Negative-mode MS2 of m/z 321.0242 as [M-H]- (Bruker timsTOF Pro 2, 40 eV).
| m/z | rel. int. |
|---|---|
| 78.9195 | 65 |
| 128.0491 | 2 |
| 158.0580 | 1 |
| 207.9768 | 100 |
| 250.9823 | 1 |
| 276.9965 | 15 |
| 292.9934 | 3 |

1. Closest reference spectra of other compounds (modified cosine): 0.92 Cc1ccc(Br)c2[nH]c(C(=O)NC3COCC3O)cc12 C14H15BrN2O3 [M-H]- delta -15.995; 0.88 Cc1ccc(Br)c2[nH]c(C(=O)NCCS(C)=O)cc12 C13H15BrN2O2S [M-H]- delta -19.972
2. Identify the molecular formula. C14H15BrN2O2
3. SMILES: Cc1ccc(Br)c2[nH]c(C(=O)NC3CCC3O)cc12
